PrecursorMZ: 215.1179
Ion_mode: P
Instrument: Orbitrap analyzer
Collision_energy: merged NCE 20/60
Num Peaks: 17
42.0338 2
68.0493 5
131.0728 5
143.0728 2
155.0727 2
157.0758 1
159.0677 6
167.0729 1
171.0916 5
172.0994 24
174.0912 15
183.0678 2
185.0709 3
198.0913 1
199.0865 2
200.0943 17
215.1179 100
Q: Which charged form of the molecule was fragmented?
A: [M+H]+
Q: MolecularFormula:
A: C13H14N2O
Q: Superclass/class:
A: Alkaloids and derivatives / Harmala alkaloids
Q: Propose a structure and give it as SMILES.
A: COc1ccc2c3c([nH]c2c1)C(C)=NCC3
Q: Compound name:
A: harmaline
Q: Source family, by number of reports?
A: Nitrariaceae
